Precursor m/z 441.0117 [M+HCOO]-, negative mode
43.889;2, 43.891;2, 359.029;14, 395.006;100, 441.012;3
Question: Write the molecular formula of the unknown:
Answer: C12H19Cl3O8
Question: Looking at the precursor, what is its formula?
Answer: C13H20Cl3O10-
Question: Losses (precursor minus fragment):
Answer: CH2O2 (formic acid from the adduct) to 395.006
Question: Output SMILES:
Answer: OCC1OC(OC2(CCl)OC(CCl)C(O)C2O)C(O)C(O)C1Cl
Question: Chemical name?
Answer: Trichlorogalactosucrose
Question: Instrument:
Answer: Orbitrap ID-X
Question: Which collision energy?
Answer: NCE 15
